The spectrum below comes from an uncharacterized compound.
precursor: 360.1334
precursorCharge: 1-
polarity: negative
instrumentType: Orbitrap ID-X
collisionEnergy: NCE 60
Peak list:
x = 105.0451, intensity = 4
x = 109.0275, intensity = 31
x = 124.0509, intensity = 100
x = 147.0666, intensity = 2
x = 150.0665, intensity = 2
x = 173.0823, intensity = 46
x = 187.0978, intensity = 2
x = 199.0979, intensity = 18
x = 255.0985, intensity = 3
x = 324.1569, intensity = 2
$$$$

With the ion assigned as [M+Cl]-, the free molecule has mass 360.1334 - 34.9694 = 325.1640.
Q: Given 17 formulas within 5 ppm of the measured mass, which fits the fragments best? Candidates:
C15H23N3O5 +0.7 ppm, 66%
C8H20F5N7O -2.9 ppm, 33%
C16H19N7O -3.4 ppm, 100%
C16H24FN3OS +4.9 ppm, 66%
Fragment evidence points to C16H19N7O; deviation -3.4 ppm, 11 rings plus double bonds.
Product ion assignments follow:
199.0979 C11H11N4-, loss of C5H8ClN3O
173.0823 C9H9N4-, loss of C7H10ClN3O
124.0509 C5H6N3O-, loss of C11H13ClN4
105.0451 C6H5N2-, loss of C10H14ClN5O
Annotation: COc1cc(N2CCN(c3ncnc4cc(C)[nH]c34)CC2)ncn1, C16H19N7O
